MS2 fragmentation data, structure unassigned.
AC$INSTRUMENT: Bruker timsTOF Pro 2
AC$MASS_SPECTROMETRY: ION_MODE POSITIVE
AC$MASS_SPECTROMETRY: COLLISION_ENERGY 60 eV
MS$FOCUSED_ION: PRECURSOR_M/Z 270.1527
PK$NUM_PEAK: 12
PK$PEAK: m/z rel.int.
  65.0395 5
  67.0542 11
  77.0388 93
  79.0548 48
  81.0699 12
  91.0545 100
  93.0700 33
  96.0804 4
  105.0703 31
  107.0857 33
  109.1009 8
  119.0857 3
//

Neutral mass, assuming [M+H]+: 270.1527 - 1.0073 = 269.1454 Da.
Formula: C14H23NO2S, +1.8 ppm, RDBE 4 (one of 10 candidates at 10 ppm).
The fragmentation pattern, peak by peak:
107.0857 C8H11+, loss of C6H13NO2S
93.0700 C7H9+, loss of C7H15NO2S
91.0545 C7H7+, loss of C7H17NO2S
79.0548 C6H7+, loss of C8H17NO2S
77.0388 C6H5+, loss of C8H19NO2S
Taken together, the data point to (1S,5R,7R)-4-(cyclopropylmethyl)-10,10-dimethyl-3lambda6-thia-4-azatricyclo[5.2.1.0,1,5]decane-3,3-dione (C14H23NO2S; C1CC2CC3N(CC4CC4)S(=O)(=O)CC13C2(C)C).
